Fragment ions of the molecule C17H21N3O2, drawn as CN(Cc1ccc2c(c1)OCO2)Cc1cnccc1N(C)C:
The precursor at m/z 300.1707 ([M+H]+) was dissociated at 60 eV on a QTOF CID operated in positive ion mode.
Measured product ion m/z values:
Low abundance (≤ 5 %): 93.058, 108.081, 121.077, 137.108
Less abundant (5–30 %): 79.042, 79.055, 80.051, 94.065, 105.034
Abundant (> 30 %): 77.039, 107.061, 123.093, 135.045
Collision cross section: 164.1
